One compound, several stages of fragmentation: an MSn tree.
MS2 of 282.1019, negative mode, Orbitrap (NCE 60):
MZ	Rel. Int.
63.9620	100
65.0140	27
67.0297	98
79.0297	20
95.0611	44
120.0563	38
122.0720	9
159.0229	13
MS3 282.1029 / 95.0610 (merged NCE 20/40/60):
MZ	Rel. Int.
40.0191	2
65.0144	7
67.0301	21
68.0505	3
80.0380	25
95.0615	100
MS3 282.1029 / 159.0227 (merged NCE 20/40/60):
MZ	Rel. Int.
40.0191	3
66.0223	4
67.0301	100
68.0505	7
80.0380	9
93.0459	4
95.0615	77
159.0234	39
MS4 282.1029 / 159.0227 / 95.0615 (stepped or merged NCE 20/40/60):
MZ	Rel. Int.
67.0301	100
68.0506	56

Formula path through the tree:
C11H16N5O2S-, minus C6H9N3O2S gives C5H7N2-
C11H16N5O2S-, minus C6H9N3 gives C5H7N2O2S-, minus O2S gives C5H7N2-
{"adduct": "[M-H]-", "formula": "C11H17N5O2S", "smiles": "n1cc(S(=O)(=O)Nc2c(C)c(C)nn2C)cn1CC"}
